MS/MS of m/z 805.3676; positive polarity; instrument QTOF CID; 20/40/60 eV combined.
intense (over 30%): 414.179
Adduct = [2M+Na]+
Neutral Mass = 391.1896
Formula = C23H25N3O3
Precursor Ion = C46H50N6NaO6+
Fragments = 414.179 C23H25N3NaO3+
